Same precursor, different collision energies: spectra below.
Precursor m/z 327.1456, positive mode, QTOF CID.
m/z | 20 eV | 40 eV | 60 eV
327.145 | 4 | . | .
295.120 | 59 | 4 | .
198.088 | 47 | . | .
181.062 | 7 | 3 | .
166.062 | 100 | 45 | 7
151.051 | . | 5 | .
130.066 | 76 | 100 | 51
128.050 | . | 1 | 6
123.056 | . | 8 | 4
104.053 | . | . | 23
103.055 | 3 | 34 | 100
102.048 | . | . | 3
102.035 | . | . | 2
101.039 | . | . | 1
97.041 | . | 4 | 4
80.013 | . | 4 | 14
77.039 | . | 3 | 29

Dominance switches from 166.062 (C7H8N3O2+) to 103.055 (C8H7+) across the collision energy range.
{"adduct": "[M+H]+", "formula": "C17H18N4O3", "smiles": "COCCn1nc(C(=O)NC(C)c2ccc(C#N)cc2)ccc1=O"}
